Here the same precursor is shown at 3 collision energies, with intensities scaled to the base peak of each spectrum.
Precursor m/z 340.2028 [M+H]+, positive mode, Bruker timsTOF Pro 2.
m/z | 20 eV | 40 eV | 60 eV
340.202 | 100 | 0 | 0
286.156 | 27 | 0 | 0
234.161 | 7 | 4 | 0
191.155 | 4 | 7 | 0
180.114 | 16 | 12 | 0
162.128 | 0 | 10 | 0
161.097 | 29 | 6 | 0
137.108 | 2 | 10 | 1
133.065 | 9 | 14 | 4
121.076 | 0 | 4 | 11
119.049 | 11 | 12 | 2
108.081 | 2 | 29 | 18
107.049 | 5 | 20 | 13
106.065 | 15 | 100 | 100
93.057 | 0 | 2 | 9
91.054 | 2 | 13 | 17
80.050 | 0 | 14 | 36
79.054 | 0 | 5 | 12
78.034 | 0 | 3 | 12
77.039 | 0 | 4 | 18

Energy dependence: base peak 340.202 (C20H26N3O2+) at low CE -> 106.065 (C7H8N+) at high CE.
FRAGMENTS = 286.156 C16H20N3O2+, 180.114 C9H14N3O+, 162.128 C11H16N+, 161.097 C11H13O+, 137.108 C8H13N2+, 133.065 C9H9O+, 121.076 C7H9N2+, 119.049 C8H7O+
FORMULA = C20H25N3O2
SMILES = CC(c1cccnc1)N(C)C(=O)NCc1ccccc1OCC1CC1
